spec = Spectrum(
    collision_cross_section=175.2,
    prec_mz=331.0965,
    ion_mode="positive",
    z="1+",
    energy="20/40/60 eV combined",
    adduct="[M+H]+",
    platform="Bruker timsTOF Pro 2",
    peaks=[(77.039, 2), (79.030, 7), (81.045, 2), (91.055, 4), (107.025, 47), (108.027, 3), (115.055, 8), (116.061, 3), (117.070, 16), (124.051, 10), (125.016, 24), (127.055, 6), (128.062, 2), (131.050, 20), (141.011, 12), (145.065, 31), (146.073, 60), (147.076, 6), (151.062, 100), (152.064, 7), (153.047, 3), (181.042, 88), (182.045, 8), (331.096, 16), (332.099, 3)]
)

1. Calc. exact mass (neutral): 330.0884
2. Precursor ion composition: C16H16ClN4O2+
3. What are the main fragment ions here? 181.042 C10H10ClO+, 151.062 C6H7N4O+, 145.065 C10H9O+, 141.011 C7H6ClO+, 131.050 C9H7O+, 125.016 C7H6Cl+, 117.070 C9H9+, 115.055 C9H7+
4. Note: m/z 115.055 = C9H7+
5. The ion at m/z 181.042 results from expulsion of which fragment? C6H6N4O
6. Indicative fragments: 125.016 = chlorobenzyl, 91.055 = benzyl/tropylium, 77.039 = phenyl
7. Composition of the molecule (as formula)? C16H15ClN4O2
8. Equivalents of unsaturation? 11
9. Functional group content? benzene ring, pyrimidine, aryl chloride
10. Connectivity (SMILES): Cc1noc2ncnc(NC3CCCOc4c(Cl)cccc43)c12
